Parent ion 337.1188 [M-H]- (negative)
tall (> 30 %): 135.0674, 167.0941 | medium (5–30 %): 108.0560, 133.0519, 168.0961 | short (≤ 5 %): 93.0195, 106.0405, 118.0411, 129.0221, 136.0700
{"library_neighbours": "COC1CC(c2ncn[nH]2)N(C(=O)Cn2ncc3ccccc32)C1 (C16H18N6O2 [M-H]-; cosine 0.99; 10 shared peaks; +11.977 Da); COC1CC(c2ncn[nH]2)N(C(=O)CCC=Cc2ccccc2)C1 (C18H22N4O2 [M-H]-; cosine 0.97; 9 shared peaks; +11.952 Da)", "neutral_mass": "338.1258", "formula": "C14H19ClN6O2", "precursor_ion": "C14H18ClN6O2-", "fragments": "167.0941 C7H11N4O-, 135.0674 C6H7N4-, 133.0519 C6H5N4-, 129.0221 C5H6ClN2-, 118.0411 C6H4N3-, 108.0560 C5H6N3-", "smiles": "COC1CC(c2ncn[nH]2)N(C(=O)Cn2nc(C)c(Cl)c2C)C1", "instrument": "Bruker timsTOF Pro 2", "collision_energy": "40 eV", "ccs": "193.0"}
